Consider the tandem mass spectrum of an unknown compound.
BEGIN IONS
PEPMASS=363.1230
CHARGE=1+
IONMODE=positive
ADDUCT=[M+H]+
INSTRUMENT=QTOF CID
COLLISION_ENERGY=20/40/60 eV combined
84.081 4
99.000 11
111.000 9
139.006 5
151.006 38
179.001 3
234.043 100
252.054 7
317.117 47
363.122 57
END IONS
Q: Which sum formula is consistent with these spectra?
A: C17H19ClN4O3
Q: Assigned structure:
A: CCc1nc(C(=O)N2CCCCC2C(=O)O)nn1-c1ccccc1Cl
Q: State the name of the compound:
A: (2R)-1-[1-(2-chlorophenyl)-5-ethyl-1H-1,2,4-triazole-3-carbonyl]piperidine-2-carboxylic acid
